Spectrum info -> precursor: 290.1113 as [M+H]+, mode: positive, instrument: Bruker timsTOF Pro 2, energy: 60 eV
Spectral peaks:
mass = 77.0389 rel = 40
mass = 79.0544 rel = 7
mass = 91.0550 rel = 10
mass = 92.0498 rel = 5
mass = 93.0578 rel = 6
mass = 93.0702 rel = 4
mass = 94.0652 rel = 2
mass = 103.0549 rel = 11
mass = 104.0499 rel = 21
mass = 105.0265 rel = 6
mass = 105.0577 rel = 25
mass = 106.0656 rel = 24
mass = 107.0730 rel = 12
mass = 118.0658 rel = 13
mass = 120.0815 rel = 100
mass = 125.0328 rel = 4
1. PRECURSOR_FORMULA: C12H15F3N3O2+
2. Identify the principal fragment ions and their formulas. 107.0730 C7H9N+; 106.0656 C7H8N+; 105.0577 C7H7N+; 105.0265 C3H3F2N2+; 104.0499 C7H6N+; 93.0578 C6H7N+; 79.0544 C6H7+; 77.0389 C6H5+
3. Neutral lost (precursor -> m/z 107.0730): C5H6F3N2O2
4. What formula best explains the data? C12H14F3N3O2
5. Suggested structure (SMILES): CN(CC(=O)NC(=O)NCC(F)(F)F)c1ccccc1
